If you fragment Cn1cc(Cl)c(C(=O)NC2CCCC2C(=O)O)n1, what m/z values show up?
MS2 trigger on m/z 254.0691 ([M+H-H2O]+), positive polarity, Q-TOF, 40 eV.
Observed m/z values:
over 30% at m/z 95.049 [C6H7O+]; 143.001 [C5H4ClN2O+].
5 to 30% at m/z 67.054 [C5H7+].
up to 5% at m/z 65.039 [C5H5+].
Collision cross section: 152.3
